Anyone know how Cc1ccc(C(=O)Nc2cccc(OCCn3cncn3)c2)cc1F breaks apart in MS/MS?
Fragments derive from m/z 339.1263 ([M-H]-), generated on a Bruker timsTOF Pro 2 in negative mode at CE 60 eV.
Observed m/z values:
s above 30% of base peak: 134.0251 [C7H4NO2-],242.0616
m 5-30%: 89.0387 [C7H5-],106.0288 [C6H4NO-],199.0574 [C13H8FO-]
w below 5%: 109.0452 [C7H6F-],148.0558
